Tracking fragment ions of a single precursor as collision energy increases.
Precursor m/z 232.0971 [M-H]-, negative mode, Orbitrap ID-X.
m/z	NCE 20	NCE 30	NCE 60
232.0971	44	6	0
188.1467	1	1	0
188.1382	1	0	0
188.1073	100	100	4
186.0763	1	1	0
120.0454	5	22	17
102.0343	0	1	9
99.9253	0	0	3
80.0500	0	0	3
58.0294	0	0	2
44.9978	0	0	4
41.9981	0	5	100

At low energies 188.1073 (C12H14NO-) dominates the spectrum; 41.9981 (CNO-) does so at high energies.
Fragments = 188.1073 C12H14NO-; 120.0454 C7H6NO-; 41.9981 CNO-
Formula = C13H15NO3
Smiles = O=C(O)C1CCCN(C(=O)c2ccccc2)C1
Name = 1-Benzoylpiperidine-3-carboxylic acid
